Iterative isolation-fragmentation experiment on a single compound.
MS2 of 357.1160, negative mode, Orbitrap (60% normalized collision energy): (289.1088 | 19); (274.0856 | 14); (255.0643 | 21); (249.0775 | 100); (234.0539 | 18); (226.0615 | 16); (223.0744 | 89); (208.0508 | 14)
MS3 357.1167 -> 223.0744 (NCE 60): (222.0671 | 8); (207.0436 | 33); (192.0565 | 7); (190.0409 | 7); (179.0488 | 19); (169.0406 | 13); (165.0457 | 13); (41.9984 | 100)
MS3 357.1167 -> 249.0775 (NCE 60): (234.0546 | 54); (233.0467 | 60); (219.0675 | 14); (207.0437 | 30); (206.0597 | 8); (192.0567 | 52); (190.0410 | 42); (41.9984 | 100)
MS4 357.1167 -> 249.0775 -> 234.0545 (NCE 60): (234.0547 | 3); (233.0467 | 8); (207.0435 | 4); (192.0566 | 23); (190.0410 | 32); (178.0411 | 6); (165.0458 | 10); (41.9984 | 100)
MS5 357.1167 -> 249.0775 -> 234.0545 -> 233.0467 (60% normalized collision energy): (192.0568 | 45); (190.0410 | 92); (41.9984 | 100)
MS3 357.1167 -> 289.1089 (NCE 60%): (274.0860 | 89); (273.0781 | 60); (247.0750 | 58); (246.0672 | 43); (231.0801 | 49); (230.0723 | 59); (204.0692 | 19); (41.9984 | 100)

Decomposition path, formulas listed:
C18H15F2N4O2- -(C5H6F2NO)-> C13H9N3O-
C18H15F2N4O2- -(C4H6F2O)-> C14H9N4O- -(CH3)-> C13H6N4O- -(H)-> C13H5N4O-
C18H15F2N4O2- -(CH2F2O)-> C17H13N4O-
Which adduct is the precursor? [M-H]-
Candidate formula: C18H16F2N4O2
Propose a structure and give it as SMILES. Cn1c(=O)[nH]c2ncc(-c3cccc(C(=O)NC4(C(F)F)CC4)c3)cc21
